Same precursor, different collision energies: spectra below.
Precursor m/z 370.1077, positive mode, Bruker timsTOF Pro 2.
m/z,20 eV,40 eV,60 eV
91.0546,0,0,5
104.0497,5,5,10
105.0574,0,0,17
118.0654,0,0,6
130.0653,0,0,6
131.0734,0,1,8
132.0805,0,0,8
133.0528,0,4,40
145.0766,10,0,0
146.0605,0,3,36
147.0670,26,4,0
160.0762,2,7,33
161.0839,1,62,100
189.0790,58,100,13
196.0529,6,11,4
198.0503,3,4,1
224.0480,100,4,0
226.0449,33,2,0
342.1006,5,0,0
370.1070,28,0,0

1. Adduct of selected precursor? [M+H]+
2. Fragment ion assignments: 224.0480 C11H11ClNO2+, 196.0529 C10H11ClNO+, 160.0762 C10H10NO+, 147.0670 C7H7N4+, 146.0605 C9H8NO+, 105.0574 C7H7N+
3. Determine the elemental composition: C18H16ClN5O2
4. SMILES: CC(C(=O)N1CCOc2ccc(Cl)cc21)n1nnc(-c2ccccc2)n1
